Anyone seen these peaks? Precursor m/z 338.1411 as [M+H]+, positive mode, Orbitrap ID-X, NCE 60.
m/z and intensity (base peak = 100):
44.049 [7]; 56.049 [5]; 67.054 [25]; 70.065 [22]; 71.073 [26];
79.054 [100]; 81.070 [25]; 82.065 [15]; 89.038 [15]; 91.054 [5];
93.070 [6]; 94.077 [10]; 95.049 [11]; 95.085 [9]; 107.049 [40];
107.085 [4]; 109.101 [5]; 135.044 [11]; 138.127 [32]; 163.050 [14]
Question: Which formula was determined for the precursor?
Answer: C17H24NO4S+
Question: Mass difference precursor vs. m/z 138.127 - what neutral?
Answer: C8H8O4S
Question: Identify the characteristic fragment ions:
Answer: 70.065 = pyrrolinium (proline/pyrrolidine immonium)
Question: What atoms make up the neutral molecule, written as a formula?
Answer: C17H23NO4S
Question: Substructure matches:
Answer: carboxylic acid; sulfonamide; benzene ring; pyrrolidine
Question: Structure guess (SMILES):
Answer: O=C(O)Cc1cccc(S(=O)(=O)N2CCC(C3CCCC3)C2)c1
